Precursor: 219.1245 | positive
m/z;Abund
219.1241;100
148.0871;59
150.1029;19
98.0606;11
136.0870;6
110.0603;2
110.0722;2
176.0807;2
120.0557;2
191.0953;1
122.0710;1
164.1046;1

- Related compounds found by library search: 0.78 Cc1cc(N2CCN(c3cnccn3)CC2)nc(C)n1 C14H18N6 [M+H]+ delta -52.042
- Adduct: [M+H-CH3OH]+
- Possible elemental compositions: C12H18N4O2 (+1.8 ppm), C12H26OS2 (+3.7 ppm), C10H23N2O3P (-4.8 ppm); 7 CHNOPSFCl formulas within 10 ppm
- Give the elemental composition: C12H18N4O2
- Which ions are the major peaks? 150.1029 C8H12N3+, 148.0871 C8H10N3+, 98.0606 C5H8NO+
- Top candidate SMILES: COCCN1CCN(c2nccc(C)n2)CC1=O
- Which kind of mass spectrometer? Bruker timsTOF Pro 2
- Energy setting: 20 eV
- Collision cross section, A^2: 147.5
